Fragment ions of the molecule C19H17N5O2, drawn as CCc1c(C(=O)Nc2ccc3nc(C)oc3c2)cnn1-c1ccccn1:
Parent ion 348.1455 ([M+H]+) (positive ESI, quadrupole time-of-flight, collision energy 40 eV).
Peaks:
78.034,6 (C5H4N+) / 117.058,2 / 131.063,5 (C8H7N2+) / 133.076,6 (C8H9N2+) / 145.040,3 (C8H5N2O+) / 145.076,14 / 146.075,3 / 147.056,3 (C8H7N2O+) / 155.061,8 (C10H7N2+) / 157.066,3 / 171.079,2 / 172.087,18 (C10H10N3+) / 173.071,4 / 174.103,10 (C10H12N3+) / 175.051,3 (C9H7N2O2+) / 200.082,100 (C11H10N3O+)
Collision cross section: 189.8
